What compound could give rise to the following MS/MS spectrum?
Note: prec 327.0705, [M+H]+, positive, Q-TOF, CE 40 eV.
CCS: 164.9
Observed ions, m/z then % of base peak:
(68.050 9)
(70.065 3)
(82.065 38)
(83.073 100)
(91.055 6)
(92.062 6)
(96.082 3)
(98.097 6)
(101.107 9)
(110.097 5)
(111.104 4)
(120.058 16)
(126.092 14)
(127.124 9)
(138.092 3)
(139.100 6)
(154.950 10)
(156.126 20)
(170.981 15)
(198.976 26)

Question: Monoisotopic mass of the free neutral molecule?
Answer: 326.0630
Question: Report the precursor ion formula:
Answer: C14H20BrN2O2+
Question: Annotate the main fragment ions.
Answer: 198.976 C8H8BrO+; 170.981 C7H8Br+; 156.126 C8H16N2O+; 154.950 C6H4Br+; 126.092 C7H12NO+; 120.058 C8H8O+; 83.073 C5H9N+; 82.065 C5H8N+
Question: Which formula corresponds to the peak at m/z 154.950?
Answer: C6H4Br+
Question: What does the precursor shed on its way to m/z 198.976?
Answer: C6H12N2O
Question: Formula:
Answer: C14H19BrN2O2
Question: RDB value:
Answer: 6
Question: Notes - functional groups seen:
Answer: amide; primary amine; benzene ring; pyrrolidine; aryl bromide
Question: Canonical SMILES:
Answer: CC(Oc1ccc(Br)cc1)C(=O)N1CCC(CN)C1
